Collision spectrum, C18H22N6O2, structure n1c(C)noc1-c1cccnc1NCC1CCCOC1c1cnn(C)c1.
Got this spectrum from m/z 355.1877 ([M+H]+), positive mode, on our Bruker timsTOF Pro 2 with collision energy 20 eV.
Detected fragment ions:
# above 30% of base peak
167.119 [C9H15N2O+] / 189.078 [C9H9N4O+]
# 5-30%
179.119 [C10H15N2O+] / 355.189 [C18H23N6O2+]
# below 5%
135.093 [C8H11N2+]
CCS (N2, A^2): 185.1
